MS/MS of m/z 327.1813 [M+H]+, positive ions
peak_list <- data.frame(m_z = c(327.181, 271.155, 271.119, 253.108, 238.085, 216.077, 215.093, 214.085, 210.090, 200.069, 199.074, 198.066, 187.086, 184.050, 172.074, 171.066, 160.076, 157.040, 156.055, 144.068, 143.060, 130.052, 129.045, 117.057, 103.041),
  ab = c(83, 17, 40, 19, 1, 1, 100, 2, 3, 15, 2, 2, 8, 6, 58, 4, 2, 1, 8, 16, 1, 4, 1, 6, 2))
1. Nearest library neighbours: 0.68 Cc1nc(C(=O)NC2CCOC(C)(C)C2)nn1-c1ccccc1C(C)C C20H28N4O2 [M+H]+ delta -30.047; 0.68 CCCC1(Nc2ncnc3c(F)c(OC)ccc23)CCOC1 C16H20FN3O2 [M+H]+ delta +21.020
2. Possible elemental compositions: C18H30OS2 (+0.7 ppm), C18H22N4O2 (-0.8 ppm), C15H26ClF3N2 (+1.1 ppm); 17 CHNOPSFCl formulas within 5 ppm
3. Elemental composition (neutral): C18H22N4O2
4. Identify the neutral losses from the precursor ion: C4H8 (butene) to 271.119
5. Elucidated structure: CCC(=O)Nc1nn(CC(C)C)c2nc3ccc(OC)cc3cc12
6. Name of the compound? N-(1-isobutyl-6-methoxy-1H-pyrazolo[3,4-b]quinolin-3-yl)propanamide
7. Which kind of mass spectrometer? Orbitrap ID-X, MSn scans merged into one pseudo-MS2
8. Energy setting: NCE 20/40/45/60 merged
